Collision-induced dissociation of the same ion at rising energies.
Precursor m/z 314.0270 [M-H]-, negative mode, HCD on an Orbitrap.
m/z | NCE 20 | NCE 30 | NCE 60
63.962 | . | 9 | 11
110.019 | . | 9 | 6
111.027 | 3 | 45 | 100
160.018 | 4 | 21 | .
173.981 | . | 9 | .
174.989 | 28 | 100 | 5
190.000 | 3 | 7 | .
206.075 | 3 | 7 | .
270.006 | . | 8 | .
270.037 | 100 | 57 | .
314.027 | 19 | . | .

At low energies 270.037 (C10H12N3O2S2-) dominates the spectrum; 111.027 (C6H7S-) does so at high energies.
1. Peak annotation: 270.037 C10H12N3O2S2-, 174.989 C6H7O2S2-, 160.018 C4H6N3O2S-, 111.027 C6H7S-, 63.962 O2S-
2. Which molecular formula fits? C11H13N3O4S2
3. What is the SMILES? Cc1cc(S(=O)(=O)Nc2cnn(CC(=O)O)c2)c(C)s1
